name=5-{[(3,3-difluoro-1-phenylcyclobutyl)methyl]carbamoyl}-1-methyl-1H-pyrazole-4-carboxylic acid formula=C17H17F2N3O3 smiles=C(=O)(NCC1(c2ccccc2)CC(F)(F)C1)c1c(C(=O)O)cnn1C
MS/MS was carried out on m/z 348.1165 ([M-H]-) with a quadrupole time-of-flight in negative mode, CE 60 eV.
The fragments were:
65.0151 3 [C3HN2-] / 67.0296 2 [C3H3N2-] / 81.0463 42 [C4H5N2-] / 101.0385 4 [C8H5-] / 127.0554 100 [C10H7-] / 141.0716 3 / 154.0666 42 [C11H8N-] / 156.0823 82 [C11H10N-] / 168.0808 11 / 182.0605 26 [C12H8NO-] / 193.0763 34 / 220.0848 3 / 220.0877 4 [C14H10N3-]
